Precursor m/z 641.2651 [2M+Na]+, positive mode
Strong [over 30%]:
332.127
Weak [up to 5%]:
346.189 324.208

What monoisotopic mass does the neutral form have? 309.1376. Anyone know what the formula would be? C16H20FNO4. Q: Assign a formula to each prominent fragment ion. 332.127 C16H20FNNaO4+. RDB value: 7. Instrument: Bruker timsTOF Pro 2. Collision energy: stepped 20/40/60 eV. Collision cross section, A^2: 253.8.
